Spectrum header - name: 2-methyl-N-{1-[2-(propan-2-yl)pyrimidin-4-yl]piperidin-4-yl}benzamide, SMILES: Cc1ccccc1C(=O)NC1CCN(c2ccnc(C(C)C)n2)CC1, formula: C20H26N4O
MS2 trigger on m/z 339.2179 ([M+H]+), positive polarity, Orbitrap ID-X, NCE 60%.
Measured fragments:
| m/e | Abund |
| :-: | :-: |
| 119.049 | 100 |
| 150.102 | 36 |
| 91.054 | 29 |
| 109.064 | 12 |
| 204.150 | 8 |
| 81.044 | 6 |
| 138.103 | 5 |
| 59.049 | 4 |
| 70.065 | 3 |
| 139.087 | 3 |
| 67.054 | 3 |
